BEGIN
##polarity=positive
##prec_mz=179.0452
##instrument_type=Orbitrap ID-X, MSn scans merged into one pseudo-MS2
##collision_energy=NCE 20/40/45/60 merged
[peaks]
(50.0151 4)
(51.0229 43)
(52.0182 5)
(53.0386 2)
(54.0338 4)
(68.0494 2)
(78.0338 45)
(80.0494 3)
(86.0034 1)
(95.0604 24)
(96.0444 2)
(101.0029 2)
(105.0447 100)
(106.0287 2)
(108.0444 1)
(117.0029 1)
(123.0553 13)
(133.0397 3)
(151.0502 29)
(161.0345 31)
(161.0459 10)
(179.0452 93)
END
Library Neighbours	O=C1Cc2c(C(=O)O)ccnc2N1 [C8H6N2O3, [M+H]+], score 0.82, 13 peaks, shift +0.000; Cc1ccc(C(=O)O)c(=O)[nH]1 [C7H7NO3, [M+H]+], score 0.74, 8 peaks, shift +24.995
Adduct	[M+H]+
Candidate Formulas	C8H6N2O3 (+0.5 ppm), C6H8F2N2S (+1.7 ppm)
Formula	C8H6N2O3
Neutral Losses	H2O (water) to 161.0345, CO (carbon monoxide) to 151.0502
Groups	carboxylic acid; benzene ring; imidazole
Smiles	O=C(O)c1cccc2[nH]c(=O)[nH]c12
